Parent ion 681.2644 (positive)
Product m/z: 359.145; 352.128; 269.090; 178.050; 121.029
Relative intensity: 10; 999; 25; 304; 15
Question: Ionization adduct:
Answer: [2M+Na]+
Question: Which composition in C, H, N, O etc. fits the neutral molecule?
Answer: C17H19N3O4
Question: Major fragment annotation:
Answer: 352.128 C17H19N3NaO4+; 178.050 C9H8NO3+
Question: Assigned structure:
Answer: Cc1cc(C2CCCN2C(=O)c2ccc(OCC(N)=O)cc2)no1
Question: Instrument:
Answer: Bruker timsTOF Pro 2
Question: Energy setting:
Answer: stepped 20/40/60 eV
Question: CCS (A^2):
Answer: 257.3
